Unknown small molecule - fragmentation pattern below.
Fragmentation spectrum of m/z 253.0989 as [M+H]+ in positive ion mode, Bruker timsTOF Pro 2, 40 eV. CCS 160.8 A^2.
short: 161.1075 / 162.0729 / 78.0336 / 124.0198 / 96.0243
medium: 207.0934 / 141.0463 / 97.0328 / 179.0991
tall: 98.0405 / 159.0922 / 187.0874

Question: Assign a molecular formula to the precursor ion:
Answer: C12H14FN2O3+
Question: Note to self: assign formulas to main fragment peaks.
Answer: 207.0934 C11H12FN2O+; 159.0922 C10H11N2+; 141.0463 C6H6FN2O+; 98.0405 C5H5FN+; 97.0328 C5H4FN+
Question: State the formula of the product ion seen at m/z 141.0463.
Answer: C6H6FN2O+
Question: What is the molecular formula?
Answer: C12H13FN2O3
Question: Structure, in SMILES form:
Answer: O=C(NC1(C(=O)O)CCCC1)c1ccncc1F
